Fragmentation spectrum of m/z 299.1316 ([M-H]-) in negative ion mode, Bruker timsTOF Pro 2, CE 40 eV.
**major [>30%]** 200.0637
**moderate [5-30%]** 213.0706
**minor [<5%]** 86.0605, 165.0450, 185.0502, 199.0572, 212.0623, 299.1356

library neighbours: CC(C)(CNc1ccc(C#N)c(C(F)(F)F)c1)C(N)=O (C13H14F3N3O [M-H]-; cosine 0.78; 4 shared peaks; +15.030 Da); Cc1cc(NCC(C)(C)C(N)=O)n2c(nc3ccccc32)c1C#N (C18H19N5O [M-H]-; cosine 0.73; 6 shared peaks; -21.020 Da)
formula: C16H17FN4O
fragments: 212.0623 C12H7FN3-; 200.0637 C11H7FN3-
smiles: c1c(F)cc2c(NCC(C)(C)C(N)=O)c(C#N)cnc2c1C
